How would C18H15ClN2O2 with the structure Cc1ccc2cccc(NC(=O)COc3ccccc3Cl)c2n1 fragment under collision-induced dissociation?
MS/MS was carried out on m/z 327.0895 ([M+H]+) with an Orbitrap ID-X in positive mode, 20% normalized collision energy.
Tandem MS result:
INTENSE	327.0890
MODERATE	182.0838, 200.0943, 309.0787, 159.0915, 199.0866
FAINT	158.0838, 171.0919
